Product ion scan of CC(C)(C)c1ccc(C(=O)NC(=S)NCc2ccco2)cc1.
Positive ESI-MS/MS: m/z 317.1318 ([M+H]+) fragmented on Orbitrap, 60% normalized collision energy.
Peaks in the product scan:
<mz>81.0331 53.0383 161.0956</mz>
<intensity>1.00 0.16 0.09</intensity>
<ann>"C5H5O+" "C4H5+" "C11H13O+"</ann>
